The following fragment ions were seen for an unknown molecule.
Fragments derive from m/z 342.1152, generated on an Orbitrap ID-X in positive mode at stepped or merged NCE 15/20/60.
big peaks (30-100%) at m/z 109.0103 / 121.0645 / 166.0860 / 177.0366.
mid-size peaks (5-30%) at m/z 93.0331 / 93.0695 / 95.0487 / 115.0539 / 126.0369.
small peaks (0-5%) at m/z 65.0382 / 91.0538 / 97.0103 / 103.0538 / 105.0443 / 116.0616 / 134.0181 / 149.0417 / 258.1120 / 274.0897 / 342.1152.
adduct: [M+H]+
formula: C19H19NO3S
smiles: CC(Oc1ccccc1)C(=O)NCC(c1ccsc1)c1ccco1
